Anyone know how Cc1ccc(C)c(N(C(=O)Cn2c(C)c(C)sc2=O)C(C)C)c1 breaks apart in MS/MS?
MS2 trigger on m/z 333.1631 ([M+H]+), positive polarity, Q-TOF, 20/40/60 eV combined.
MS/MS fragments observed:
>30%: 114.0382 [C5H8NS+],142.0332 [C6H8NOS+],170.0286 [C7H8NO2S+]
5-30%: 87.0271
<5%: 164.1445 [C11H18N+],333.1645 [C18H25N2O2S+]
